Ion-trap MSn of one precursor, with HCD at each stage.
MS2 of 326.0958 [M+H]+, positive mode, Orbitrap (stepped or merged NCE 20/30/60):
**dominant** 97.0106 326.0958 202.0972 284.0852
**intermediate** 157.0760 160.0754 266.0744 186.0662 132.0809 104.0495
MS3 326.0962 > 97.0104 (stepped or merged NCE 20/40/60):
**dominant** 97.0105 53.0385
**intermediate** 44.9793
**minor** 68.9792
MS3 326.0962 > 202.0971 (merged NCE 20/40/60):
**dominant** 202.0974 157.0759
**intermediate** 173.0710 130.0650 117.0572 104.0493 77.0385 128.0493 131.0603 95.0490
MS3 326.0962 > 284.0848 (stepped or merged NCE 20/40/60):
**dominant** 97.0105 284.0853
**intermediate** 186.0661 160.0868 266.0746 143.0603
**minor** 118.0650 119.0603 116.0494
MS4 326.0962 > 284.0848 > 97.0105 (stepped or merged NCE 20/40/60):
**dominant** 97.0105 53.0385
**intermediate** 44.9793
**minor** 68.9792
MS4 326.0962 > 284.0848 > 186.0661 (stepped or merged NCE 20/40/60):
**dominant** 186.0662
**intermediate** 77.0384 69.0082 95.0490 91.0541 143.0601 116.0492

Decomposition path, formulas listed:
C17H16N3O2S+ -(C12H11N3O2)-> C5H5S+
C17H16N3O2S+ -(C6H4OS)-> C11H12N3O+
C17H16N3O2S+ -(C2H2O)-> C15H14N3OS+ -(C10H9N3O)-> C5H5S+
C17H16N3O2S+ -(C2H2O)-> C15H14N3OS+ -(C5H6S)-> C10H8N3O+
MolecularFormula:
C17H15N3O2S
Annotation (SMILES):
O=C1CC(c2noc(Cc3cccs3)n2)CN1c1ccccc1
